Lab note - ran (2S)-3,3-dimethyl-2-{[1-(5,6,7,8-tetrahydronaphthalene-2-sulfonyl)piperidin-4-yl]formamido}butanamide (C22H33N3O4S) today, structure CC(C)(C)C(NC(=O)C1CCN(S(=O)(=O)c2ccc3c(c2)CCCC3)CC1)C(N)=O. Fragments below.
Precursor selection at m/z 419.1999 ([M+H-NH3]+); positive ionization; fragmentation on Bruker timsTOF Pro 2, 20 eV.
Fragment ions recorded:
419.201|112 = C22H31N2O4S+;
391.206|777 = C21H31N2O3S+;
308.116|74;
306.116|999 = C16H20NO3S+;
278.121|117 = C15H20NO2S+;
86.096|54 = C5H12N+
CCS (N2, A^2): 201.3
